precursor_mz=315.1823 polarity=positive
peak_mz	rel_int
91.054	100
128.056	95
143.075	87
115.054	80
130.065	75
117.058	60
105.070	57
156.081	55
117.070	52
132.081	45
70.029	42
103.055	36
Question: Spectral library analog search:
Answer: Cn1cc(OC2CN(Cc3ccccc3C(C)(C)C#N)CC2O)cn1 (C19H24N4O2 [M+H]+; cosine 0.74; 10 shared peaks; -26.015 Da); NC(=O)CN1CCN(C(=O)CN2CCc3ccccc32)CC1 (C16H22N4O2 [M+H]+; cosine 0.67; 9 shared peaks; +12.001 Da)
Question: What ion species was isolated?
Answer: [M+H]+
Question: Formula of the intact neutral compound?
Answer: C17H22N4O2
Question: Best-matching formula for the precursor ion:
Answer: C17H23N4O2+
Question: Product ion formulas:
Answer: 143.075 C10H9N+; 115.054 C9H7+; 91.054 C7H7+
Question: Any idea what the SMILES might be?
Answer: CCc1ccc(C2CN(C(=O)c3cnnn3CC)CCO2)cc1
Question: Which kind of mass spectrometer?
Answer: Bruker timsTOF Pro 2
Question: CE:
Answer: 60 eV
Question: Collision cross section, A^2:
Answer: 177.6
